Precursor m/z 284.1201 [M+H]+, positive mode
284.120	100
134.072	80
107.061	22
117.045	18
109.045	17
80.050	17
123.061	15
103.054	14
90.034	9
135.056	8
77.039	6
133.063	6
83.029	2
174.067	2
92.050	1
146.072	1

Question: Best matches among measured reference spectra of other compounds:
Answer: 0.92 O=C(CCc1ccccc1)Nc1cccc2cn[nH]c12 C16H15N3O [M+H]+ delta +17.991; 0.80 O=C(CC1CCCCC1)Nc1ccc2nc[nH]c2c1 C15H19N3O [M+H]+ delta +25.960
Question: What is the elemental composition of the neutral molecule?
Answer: C16H14FN3O
Question: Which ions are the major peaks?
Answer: 134.072 C7H8N3+; 117.045 C7H5N2+; 109.045 C7H6F+
Question: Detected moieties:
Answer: amide, benzene ring, pyrazole, aryl fluoride
Question: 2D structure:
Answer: O=C(CCc1ccccc1F)Nc1cccc2cn[nH]c12
Question: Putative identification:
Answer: 3-(2-fluorophenyl)-N-(1H-indazol-7-yl)propanamide
Question: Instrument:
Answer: Bruker timsTOF Pro 2
Question: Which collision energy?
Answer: 20/40/60 eV combined
Question: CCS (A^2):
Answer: 170.8
